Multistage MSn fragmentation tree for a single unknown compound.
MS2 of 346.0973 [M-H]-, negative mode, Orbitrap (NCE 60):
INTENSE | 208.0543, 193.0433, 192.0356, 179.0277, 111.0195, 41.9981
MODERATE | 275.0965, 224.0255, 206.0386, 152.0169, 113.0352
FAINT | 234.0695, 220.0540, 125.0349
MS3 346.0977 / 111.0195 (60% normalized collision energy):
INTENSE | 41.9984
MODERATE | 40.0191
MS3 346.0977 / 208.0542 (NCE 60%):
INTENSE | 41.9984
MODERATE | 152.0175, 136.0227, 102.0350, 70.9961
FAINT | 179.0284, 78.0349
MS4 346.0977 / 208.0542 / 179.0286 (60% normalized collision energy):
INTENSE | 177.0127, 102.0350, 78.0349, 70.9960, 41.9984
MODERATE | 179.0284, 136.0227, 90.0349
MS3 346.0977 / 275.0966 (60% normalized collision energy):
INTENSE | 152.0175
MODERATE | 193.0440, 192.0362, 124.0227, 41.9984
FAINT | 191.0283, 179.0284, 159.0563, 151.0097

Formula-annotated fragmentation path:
C15H16N5O3S-, minus C11H13N3OS gives C4H3N2O2-
C15H16N5O3S-, minus C6H6N2O2 gives C9H10N3OS-, minus CH3N gives C8H7N2OS-
C15H16N5O3S-, minus C2HNO2 gives C13H15N4OS-
1. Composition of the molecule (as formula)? C15H17N5O3S
2. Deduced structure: Cc1sc2nc(CN3CCN4C(=O)NC(=O)C4C3)[nH]c(=O)c2c1C
